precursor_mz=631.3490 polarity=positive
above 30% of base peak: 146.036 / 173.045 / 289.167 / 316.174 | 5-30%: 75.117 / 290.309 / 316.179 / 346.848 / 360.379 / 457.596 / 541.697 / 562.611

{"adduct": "[2M+H]+", "formula": "C16H21N5O2", "fragments": "173.045 C8H5N4O+", "smiles": "c1(C(=O)N2CCC(C)(COC)CC2)ccc(-n2cncn2)nc1", "instrument": "Bruker timsTOF Pro 2", "collision_energy": "60 eV", "ccs": "253.9"}
